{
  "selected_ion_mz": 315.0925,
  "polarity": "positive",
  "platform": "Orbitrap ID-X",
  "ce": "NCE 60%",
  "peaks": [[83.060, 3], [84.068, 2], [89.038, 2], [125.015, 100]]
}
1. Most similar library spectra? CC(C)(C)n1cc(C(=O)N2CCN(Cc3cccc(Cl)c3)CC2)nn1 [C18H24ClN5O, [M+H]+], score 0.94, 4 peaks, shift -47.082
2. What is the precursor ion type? [M+H]+
3. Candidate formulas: C12H12F6N2O (-0.5 ppm), C14H19ClN2O2S (-1.1 ppm), C14H16ClF5 (-2.7 ppm); 32 CHNOPSFCl formulas within 5 ppm
4. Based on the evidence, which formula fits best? C14H19ClN2O2S
5. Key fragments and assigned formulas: 125.015 C7H6Cl+, 83.060 C4H7N2+
6. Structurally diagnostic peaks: 125.015 = chlorobenzyl
7. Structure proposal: O=S(=O)(C1CC1)N1CCN(Cc2ccc(Cl)cc2)CC1
